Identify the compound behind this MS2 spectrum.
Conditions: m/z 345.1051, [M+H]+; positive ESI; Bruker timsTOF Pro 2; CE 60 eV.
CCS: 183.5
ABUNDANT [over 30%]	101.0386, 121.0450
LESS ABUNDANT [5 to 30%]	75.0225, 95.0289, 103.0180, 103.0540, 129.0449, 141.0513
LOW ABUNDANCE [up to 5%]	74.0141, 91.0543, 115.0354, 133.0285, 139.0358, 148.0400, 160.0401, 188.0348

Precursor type [M+H]+; M(neutral) = 345.1051 - 1.0073 = 344.0978 Da.
Formula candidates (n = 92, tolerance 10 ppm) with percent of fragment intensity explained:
C15H15F3N2O4 -1.7 ppm, 100%
C18H14F2N2O3 +1.7 ppm, 100%
C16H16F4N2S +2.3 ppm, 100%
Fragments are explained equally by C18H14F2N2O3 and C15H15F3N2O4; identified formula C18H14F2N2O3 (+1.7 ppm, RDBE 12).
My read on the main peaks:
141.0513 C8H7F2+, loss of C10H8N2O3
121.0450 C8H6F+, loss of C10H9FN2O3
103.0180 C7H3O+, loss of C11H12F2N2O2
101.0386 C8H5+, loss of C10H10F2N2O3
75.0225 C6H3+, loss of C12H12F2N2O3
Bond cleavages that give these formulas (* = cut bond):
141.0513 *C(C)c1ccc(F)cc1F
The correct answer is N-[1-(2,4-difluorophenyl)ethyl]-2-methyl-1,3-dioxo-2,3-dihydro-1H-isoindole-5-carboxamide, C18H14F2N2O3, SMILES CC(NC(=O)c1ccc2c(c1)C(=O)N(C)C2=O)c1ccc(F)cc1F.
